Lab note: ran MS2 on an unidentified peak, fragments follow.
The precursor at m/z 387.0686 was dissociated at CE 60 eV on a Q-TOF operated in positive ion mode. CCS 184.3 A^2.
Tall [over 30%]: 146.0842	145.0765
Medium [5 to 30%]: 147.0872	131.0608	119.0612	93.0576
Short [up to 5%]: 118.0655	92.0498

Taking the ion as [M+H]+, the neutral mass is 387.0686 - 1.0073 = 386.0613 Da.
formula_candidates=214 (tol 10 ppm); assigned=C18H15ClN4O2S; error=+2.3 ppm; rdbe=13
Identify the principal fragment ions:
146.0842 C9H10N2+, loss of C9H6ClN2O2S
145.0765 C9H9N2+, loss of C9H7ClN2O2S
131.0608 C8H7N2+, loss of C10H9ClN2O2S
119.0612 C7H7N2+, loss of C11H9ClN2O2S
The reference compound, Cc1cccn2cc(CS(=O)Cc3noc(-c4ccc(Cl)cc4)n3)nc12, has the formula C18H15ClN4O2S.
